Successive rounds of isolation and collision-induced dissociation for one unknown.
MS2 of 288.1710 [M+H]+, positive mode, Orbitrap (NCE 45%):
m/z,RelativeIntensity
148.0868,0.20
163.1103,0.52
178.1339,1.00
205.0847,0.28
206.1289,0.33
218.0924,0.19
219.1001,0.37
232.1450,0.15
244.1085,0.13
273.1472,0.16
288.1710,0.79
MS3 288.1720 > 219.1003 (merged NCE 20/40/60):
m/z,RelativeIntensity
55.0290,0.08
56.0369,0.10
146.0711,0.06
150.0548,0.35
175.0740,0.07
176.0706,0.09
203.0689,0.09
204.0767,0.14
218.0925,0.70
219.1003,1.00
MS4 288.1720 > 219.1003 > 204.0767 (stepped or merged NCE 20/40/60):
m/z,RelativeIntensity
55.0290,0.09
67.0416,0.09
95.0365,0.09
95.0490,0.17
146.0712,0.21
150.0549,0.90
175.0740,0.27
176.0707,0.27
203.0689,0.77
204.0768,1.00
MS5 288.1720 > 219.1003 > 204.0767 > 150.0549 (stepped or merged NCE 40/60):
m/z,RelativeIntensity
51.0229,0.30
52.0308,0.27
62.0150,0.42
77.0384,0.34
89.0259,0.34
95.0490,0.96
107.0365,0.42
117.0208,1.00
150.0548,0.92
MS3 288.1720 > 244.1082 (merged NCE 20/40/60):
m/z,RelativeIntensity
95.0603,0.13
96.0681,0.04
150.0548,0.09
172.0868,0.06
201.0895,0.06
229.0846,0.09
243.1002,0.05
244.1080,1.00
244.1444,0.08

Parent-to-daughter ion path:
C16H22N3O2+ -(C5H9)-> C11H13N3O2+ -(CH3)-> C10H10N3O2+ -(C2H2N2)-> C8H8NO2+
C16H22N3O2+ -(C3H8)-> C13H14N3O2+
FORMULA	C16H21N3O2
SMILES	COc1ccc(-c2nnc3n2CCCCCC3)c(OC)c1
